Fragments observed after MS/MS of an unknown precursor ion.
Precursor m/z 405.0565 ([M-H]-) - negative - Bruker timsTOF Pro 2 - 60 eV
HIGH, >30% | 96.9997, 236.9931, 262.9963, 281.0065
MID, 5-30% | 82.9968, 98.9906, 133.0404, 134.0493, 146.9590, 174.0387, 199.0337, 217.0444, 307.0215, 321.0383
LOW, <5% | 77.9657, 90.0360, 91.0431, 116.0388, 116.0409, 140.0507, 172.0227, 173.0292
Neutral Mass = 406.0633
Precursor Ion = C16H16F3N2O3S2-
Fragments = 321.0383 C14H13N2O3S2-, 307.0215 C13H11N2O3S2-, 281.0065 C11H9N2O3S2-, 217.0444 C11H9N2OS-, 133.0404 C7H5N2O-
Formula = C16H17F3N2O3S2
Rdbe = 8
Groups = amide, aniline nitrogen, sulfonamide, benzene ring, thiophene, trifluoromethyl
Smiles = CCC(CC(F)(F)F)NC(=O)c1ccc(NS(=O)(=O)c2cccs2)cc1
